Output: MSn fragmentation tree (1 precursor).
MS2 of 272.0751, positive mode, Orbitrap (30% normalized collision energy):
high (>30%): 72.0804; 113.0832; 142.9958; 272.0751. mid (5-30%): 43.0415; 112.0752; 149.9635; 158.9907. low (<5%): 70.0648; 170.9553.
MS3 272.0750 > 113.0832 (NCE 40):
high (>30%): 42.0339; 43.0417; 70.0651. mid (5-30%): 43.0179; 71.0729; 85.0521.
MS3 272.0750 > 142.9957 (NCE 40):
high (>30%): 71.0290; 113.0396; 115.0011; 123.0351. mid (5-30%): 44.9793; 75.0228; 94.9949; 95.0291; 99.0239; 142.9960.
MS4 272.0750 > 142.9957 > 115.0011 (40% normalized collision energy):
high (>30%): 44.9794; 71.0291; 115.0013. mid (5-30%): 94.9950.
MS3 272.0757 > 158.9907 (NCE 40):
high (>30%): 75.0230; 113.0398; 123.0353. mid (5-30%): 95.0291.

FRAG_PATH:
C12H15FNO3S+ -(C6H4FO2S)-> C6H11NO+
C12H15FNO3S+ -(C6H11NO2)-> C6H4FOS+ -(CO)-> C5H4FS+
C12H15FNO3S+ -(C6H11NO)-> C6H4FO2S+
ADDUCT	[M+H]+
FORMULA	C12H14FNO3S
SMILES	O=C(CS(=O)(=O)c1ccc(F)cc1)N1CCCC1
